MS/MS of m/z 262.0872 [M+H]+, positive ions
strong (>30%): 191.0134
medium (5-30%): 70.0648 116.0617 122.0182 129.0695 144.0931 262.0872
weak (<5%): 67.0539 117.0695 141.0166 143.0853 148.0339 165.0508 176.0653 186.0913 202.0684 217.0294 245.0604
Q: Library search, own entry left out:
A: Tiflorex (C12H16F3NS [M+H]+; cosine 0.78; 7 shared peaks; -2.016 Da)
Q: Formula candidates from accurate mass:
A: C12H14F3NS (+0.1 ppm), C8H13FN5O2P (+3.2 ppm), C7H12FN7OS (-3.4 ppm), C17H11NO2 (+3.6 ppm); 14 CHNOPSFCl formulas within 5 ppm
Q: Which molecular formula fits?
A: C12H14F3NS
Q: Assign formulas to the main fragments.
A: 191.0134 C8H6F3S+, 144.0931 C11H12+, 129.0695 C10H9+
Q: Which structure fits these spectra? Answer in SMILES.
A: FC(F)(F)Sc1ccc(C2CCCNC2)cc1
Q: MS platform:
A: Orbitrap ID-X
Q: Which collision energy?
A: NCE 45%
